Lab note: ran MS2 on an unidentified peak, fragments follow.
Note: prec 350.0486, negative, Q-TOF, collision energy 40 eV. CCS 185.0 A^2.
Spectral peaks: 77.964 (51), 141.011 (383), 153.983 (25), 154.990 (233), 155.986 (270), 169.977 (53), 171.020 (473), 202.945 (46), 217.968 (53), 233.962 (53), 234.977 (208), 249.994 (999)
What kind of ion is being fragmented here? [M-H]-
Chemical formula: C13H18ClNO6S
Assigned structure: COc1cc(OC)c(S(=O)(=O)NC(C(=O)O)C(C)C)cc1Cl
Compound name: (2R)-2-(5-chloro-2,4-dimethoxybenzenesulfonamido)-3-methylbutanoic acid
